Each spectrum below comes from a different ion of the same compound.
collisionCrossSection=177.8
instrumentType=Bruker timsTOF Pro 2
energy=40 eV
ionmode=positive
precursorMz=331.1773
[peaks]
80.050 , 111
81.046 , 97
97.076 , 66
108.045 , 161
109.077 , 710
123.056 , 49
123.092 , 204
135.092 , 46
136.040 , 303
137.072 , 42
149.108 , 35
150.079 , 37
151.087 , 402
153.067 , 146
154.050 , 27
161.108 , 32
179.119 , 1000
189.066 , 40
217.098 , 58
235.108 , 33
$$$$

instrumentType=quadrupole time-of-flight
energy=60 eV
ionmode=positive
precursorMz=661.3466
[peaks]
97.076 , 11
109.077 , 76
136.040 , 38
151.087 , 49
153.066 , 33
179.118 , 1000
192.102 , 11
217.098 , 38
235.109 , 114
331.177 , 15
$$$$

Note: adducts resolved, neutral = 330.1700 from 331.1773 as [M+H]+; 330.1697 from 661.3466 as [2M+H]+.
Neutral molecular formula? C17H22N4O3
Assign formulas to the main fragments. from the [2M+H]+ precursor, 235.109 C12H15N2O3+, 179.118 C10H15N2O+, 151.087 C8H11N2O+, 136.040 C7H6NO2+, 109.077 C6H9N2+
Structural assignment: CCn1cc(C2OCCCC2NC(=O)c2ccn(C)c(=O)c2)cn1
